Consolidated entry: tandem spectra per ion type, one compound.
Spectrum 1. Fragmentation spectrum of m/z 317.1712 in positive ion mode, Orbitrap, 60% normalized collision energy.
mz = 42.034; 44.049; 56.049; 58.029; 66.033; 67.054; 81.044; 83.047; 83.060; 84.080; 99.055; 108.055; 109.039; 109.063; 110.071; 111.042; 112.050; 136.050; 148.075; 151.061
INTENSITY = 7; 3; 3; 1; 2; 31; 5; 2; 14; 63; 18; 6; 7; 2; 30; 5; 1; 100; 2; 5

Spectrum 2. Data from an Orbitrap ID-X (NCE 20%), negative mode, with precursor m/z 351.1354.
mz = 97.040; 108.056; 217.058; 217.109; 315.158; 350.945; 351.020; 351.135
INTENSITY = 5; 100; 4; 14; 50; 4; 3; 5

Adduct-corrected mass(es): 316.1639 from 317.1712 as [M+H]+; 316.1660 from 351.1354 as [M+Cl]-.
Determine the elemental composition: C15H20N6O2. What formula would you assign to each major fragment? from the [M+H]+ precursor, 136.050 C6H6N3O+; 110.071 C5H8N3+; 99.055 C4H7N2O+; 84.080 C5H10N+; 67.054 C5H7+. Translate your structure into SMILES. Cc1ncc(NC(=O)NC2CCCC2Oc2cnn(C)c2)cn1.
